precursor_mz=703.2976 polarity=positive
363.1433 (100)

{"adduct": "[2M+Na]+", "formula": "C18H20N4O3", "instrument": "Bruker timsTOF Pro 2", "collision_energy": "stepped 20/40/60 eV", "ccs": "252.0"}
